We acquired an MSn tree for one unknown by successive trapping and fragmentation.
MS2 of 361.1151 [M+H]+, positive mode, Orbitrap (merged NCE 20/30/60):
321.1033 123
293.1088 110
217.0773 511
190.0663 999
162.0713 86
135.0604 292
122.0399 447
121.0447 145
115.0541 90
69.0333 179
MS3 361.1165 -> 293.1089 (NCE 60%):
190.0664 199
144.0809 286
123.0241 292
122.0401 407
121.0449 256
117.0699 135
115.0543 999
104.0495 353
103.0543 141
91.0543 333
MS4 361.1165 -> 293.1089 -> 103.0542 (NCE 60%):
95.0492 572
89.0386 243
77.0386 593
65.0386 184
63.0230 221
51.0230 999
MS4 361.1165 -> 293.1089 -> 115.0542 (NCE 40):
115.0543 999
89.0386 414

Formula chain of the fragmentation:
C19H16F3N2O2+ -(CH2F2O)-> C18H14FN2O+
So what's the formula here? C19H15F3N2O2. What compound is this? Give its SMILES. O=C(NCCc1coc(-c2ccc(F)cc2)n1)C(F)(F)c1ccccc1.
